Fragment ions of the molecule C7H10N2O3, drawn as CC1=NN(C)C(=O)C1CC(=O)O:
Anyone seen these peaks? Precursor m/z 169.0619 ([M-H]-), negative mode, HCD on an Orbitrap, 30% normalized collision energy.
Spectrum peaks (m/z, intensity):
41.003;3
41.998;10
52.019;4
68.050;5
84.045;61
97.066;6
108.033;2
109.041;3
110.048;100
121.041;8
123.056;94
125.072;52
141.067;30
151.051;70
169.062;16
